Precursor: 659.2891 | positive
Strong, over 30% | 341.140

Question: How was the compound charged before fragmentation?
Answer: [2M+Na]+
Question: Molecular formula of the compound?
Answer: C13H20F2N4O3
Question: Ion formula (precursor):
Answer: C26H40F4N8NaO6+
Question: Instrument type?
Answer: Bruker timsTOF Pro 2
Question: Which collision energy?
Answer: 20 eV
Question: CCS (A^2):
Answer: 257.1
